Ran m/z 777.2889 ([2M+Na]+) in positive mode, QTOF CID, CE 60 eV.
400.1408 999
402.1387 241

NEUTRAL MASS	377.1506
FORMULA	C19H24ClN3O3
